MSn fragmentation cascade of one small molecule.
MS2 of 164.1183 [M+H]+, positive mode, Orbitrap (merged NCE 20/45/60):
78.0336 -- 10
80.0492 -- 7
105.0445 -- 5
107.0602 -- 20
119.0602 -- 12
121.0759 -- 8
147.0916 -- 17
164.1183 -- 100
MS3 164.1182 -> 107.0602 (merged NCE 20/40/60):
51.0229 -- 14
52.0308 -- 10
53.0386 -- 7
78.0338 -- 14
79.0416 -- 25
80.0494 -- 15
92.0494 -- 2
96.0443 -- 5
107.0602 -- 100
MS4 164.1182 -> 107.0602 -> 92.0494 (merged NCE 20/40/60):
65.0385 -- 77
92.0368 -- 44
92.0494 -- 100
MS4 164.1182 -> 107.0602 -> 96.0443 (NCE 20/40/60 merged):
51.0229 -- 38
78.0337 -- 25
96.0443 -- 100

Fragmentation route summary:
C9H14N3+ -(C3H7N)-> C6H7N2+ -(HN)-> C6H6N+
formula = C9H13N3
smiles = NC1CCN(c2cccnc2)C1
